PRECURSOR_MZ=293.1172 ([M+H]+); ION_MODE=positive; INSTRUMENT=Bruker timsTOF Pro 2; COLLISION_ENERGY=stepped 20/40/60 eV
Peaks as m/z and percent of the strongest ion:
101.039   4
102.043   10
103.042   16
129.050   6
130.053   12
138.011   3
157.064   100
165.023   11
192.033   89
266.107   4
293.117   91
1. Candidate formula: C14H17ClN4O
2. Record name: 1-{5-chloro-2-[(3-ethoxyazetidin-1-yl)methyl]phenyl}-1H-1,2,4-triazole
3. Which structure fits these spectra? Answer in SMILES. CCOC1CN(Cc2ccc(Cl)cc2-n2cncn2)C1
